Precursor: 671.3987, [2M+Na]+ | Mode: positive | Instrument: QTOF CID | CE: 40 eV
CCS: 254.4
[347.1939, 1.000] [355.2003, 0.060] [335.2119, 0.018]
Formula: C17H28N2O4
Rdbe: 5
